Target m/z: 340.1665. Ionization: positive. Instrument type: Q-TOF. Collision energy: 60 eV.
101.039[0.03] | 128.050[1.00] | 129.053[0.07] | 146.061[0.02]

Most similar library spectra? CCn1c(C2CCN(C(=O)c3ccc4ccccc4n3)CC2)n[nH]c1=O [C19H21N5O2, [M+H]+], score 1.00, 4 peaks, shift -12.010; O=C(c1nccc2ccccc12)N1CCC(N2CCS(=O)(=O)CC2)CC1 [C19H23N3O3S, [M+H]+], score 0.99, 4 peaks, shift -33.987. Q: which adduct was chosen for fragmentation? [M+H]+. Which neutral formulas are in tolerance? C9H22FN9O2S (-2.6 ppm), C19H21N3O3 (+2.7 ppm), C13H23F2N3O5 (-4.0 ppm), C16H25ClF3NO (+4.6 ppm), C16H23ClFN5 (-10.0 ppm); 45 CHNOPSFCl formulas within 10 ppm. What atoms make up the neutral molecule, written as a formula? C19H21N3O3. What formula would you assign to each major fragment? 128.050 C9H6N+. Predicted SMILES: O=C(C1CCCN1C(=O)c1nccc2ccccc12)N1CCOCC1.
